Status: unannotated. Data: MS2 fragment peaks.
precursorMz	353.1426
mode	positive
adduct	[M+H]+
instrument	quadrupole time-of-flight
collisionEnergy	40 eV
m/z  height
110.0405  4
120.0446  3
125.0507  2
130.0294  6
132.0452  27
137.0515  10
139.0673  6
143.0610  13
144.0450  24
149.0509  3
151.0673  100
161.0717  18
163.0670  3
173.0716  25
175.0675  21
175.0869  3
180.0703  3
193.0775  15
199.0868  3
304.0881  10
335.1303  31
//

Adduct [M+H]+ -> M = 353.1426 - 1.0073 = 352.1353 Da
Exam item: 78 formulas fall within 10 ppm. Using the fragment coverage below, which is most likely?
C18H22ClFN2O2 -0.2 ppm, 88%
C17H22FN2O3P +0.3 ppm, 88%
C16H18F2N4O3 +1.8 ppm, 88%
C20H21N2O2P +3.6 ppm, 97%
C19H17FN4O2 +5.0 ppm, 97%
Peak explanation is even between C19H17FN4O2 and C20H21N2O2P. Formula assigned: C19H17FN4O2 (+5.0 ppm, RDBE 13).
How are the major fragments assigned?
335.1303 C19H16FN4O+, loss of water (H2O)
193.0775 C10H10FN2O+, loss of C9H8N2O
175.0675 C10H8FN2+, loss of C9H10N2O2
151.0673 C8H8FN2+, loss of C11H10N2O2
144.0450 C9H6NO+, loss of C10H12FN3O
The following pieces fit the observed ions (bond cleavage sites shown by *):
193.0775 *CN1CCC(=O)Nc2cc(F)ccc21
Verdict: c1(CN2CCC(=O)Nc3cc(F)ccc32)nc2ccccc2c(=O)n1C (formula C19H17FN4O2).
